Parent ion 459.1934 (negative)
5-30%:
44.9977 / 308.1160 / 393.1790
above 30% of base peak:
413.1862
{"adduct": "[M+HCOO]-", "formula": "C23H27FN2O4", "fragments": "413.1862 C23H26FN2O4-", "class": "Benzoic acids and derivatives", "smiles": "CC(=O)Nc1c(F)cc(C(=O)NC2CCC(O)CC2)cc1OC(C)c1ccccc1", "instrument": "Orbitrap ID-X", "collision_energy": "NCE 15%"}
